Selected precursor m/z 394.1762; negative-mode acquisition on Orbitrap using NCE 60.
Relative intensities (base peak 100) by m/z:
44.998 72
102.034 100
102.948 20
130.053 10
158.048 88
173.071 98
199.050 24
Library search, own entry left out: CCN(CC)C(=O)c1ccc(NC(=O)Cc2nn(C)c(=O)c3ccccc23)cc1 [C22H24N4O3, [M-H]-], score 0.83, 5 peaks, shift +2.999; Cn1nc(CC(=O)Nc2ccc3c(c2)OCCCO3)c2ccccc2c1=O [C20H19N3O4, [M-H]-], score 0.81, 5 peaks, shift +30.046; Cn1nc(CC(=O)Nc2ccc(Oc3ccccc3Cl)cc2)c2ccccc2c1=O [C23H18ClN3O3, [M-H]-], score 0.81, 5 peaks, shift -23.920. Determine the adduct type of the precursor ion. [M+HCOO]-. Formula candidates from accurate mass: C18H27ClF3N (-1.2 ppm), C14H20FN9O (+1.5 ppm), C21H23N3O2 (-2.9 ppm); 19 CHNOPSFCl formulas within 5 ppm. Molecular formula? C21H23N3O2. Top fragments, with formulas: 199.050 C11H7N2O2-, 173.071 C10H9N2O-, 158.048 C9H6N2O-, 130.053 C8H6N2-, 102.034 C7H4N-. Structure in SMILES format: Cn1nc(CC(=O)Nc2ccc(CCCC)cc2)c2ccccc2c1=O. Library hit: N-(4-butylphenyl)-2-(3-methyl-4-oxo-3,4-dihydrophthalazin-1-yl)acetamide.
